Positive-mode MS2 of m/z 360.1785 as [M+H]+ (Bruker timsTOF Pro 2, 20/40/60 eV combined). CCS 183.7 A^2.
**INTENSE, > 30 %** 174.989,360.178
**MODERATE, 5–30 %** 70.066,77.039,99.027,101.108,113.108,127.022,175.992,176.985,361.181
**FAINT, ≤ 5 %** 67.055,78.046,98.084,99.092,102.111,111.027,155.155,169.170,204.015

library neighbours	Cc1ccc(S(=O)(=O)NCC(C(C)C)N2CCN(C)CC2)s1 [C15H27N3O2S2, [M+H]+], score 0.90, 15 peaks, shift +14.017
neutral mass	359.1701
formula	C16H29N3O2S2
fragments	174.989 C6H7O2S2+, 113.108 C6H13N2+, 101.108 C5H13N2+, 99.027 C5H7S+, 70.066 C4H8N+
smiles	CCc1ccc(S(=O)(=O)NCC(C(C)C)N2CCN(C)CC2)s1
